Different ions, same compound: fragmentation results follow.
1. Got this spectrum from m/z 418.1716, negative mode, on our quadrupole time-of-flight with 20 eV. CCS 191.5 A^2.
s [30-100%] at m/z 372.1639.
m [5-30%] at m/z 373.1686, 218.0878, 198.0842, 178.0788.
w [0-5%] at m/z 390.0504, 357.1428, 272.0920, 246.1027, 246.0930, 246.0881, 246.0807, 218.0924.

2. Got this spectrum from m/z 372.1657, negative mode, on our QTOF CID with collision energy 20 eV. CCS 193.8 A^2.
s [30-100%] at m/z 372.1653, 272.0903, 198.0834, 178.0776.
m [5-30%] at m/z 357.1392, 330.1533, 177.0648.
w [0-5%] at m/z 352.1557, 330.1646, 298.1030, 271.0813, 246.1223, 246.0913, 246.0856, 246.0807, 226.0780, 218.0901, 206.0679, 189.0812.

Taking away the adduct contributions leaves 373.1734 from 418.1716 as [M+HCOO]-; 373.1730 from 372.1657 as [M-H]-.
FORMULA	C16H22F3N5O2
FRAGMENTS	from the [M+HCOO]- precursor, 372.1639 C16H21F3N5O2-
SMILES	CC(=O)NC(C)(C)c1noc(C(C)c2c(C)nn(CC(F)(F)F)c2C)n1
